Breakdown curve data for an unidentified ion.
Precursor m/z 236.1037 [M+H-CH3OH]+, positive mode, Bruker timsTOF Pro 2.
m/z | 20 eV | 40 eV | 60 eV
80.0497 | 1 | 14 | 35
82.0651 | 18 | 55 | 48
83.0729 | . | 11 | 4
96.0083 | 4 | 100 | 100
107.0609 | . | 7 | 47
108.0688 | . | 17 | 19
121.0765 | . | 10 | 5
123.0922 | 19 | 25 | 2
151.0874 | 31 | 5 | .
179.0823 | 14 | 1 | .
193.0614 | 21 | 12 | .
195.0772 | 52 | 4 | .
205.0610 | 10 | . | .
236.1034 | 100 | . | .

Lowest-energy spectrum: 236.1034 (C11H14N3O3+) on top. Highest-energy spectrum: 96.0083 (C4H2NO2+) on top.
- Formula: C12H17N3O4
- Structure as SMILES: CNC(=O)C1(COC)CCCN1C(=O)c1ccon1
